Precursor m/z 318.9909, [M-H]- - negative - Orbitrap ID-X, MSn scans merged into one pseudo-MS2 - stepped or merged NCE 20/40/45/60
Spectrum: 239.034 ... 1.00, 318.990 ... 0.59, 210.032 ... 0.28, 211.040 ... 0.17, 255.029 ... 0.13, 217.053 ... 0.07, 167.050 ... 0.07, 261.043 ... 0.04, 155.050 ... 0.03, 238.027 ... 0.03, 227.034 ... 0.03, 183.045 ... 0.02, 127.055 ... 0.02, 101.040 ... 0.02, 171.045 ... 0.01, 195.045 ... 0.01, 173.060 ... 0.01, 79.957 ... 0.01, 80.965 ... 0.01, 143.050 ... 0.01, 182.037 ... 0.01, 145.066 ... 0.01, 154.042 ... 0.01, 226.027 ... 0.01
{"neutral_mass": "319.9991", "candidate_formulas": "C9H6ClF5N2O3 (-1.7 ppm), C14H8O7S (-2.8 ppm), C9H2FN8O3P (+3.2 ppm); 47 CHNOPSFCl formulas within 5 ppm", "formula": "C14H8O7S", "fragments": "239.034 C14H7O4-, 238.027 C14H6O4-, 211.040 C13H7O3-, 210.032 C13H6O3-, 167.050 C12H7O-", "class": "Anthraquinones", "smiles": "O=C1c2ccccc2C(=O)c2cc(S(=O)(=O)O)c(O)c(O)c21", "name": "3-Alizarinsulfonic acid"}
